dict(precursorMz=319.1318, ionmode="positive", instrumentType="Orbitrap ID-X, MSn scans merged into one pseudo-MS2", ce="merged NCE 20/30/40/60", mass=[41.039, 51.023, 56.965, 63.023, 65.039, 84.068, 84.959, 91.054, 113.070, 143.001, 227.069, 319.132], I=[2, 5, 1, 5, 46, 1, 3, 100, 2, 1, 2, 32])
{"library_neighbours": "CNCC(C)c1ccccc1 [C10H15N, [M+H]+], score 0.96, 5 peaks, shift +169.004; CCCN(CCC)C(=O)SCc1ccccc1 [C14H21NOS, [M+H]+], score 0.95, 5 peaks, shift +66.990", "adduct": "[M+H]+", "formula": "C16H19ClN4O", "diagnostic_ions": "91.054 = benzyl/tropylium", "smiles": "C(=O)(c1c(Cl)cnn1C)N1CCN(Cc2ccccc2)CC1"}
